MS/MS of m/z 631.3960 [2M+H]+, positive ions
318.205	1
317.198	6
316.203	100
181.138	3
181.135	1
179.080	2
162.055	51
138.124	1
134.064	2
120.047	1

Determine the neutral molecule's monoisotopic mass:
315.1947
Suggest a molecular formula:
C18H25N3O2
Precursor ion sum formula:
C36H51N6O4+
Compound:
N-(3-{3,9-diazaspiro[5.5]undecane-3-carbonyl}phenyl)acetamide
Molecular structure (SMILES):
CC(=O)Nc1cccc(C(=O)N2CCC3(CCNCC3)CC2)c1
Instrument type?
Bruker timsTOF Pro 2
CE:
60 eV
CCS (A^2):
272.1
